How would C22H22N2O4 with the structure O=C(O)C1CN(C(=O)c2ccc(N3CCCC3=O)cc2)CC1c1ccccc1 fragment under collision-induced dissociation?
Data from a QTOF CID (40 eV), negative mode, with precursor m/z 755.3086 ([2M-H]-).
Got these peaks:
117.071:8[C9H9-] 203.083:17[C11H11N2O2-] 333.160:4[C21H21N2O2-] 377.152:100[C22H21N2O4-]
